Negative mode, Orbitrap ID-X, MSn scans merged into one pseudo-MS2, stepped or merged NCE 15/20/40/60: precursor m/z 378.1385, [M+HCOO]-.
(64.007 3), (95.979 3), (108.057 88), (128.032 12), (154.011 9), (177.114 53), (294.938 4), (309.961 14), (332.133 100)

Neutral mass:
333.1401
Elemental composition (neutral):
C16H17F2N5O
Q: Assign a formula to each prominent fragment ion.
332.133 C16H16F2N5O-, 177.114 C9H13N4-, 154.011 C7H2F2NO-, 128.032 C6H4F2N-, 108.057 C5H6N3-
Determine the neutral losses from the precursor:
CH2O2 (formic acid from the adduct) to 332.133
Structure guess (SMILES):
Fc1cc(F)cc(NC(=O)N2CCN(c3ccc(C)nn3)CC2)c1
What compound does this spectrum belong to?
N-(3,5-difluorophenyl)-4-(6-methylpyridazin-3-yl)piperazine-1-carboxamide
